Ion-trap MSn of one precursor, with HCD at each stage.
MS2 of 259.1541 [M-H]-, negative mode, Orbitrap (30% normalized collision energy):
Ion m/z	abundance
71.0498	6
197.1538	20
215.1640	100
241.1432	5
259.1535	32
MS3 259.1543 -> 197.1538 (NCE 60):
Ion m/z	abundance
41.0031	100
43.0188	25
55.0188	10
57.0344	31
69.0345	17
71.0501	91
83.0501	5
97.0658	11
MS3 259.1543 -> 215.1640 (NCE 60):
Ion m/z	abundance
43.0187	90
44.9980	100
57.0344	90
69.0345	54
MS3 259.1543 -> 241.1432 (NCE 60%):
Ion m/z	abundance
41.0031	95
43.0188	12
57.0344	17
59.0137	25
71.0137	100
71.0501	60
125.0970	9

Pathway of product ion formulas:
C13H23O5- -(CH2O3)-> C12H21O2-
C13H23O5- -(CO2)-> C12H23O3-
C13H23O5- -(H2O)-> C13H21O4-
{"formula": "C13H24O5", "class": "Organic acids and derivatives > Hydroxy acids and derivatives > Medium-chain hydroxy acids and derivatives", "smiles": "CC(O)CCCCCCC(CCC(=O)O)C(=O)O"}
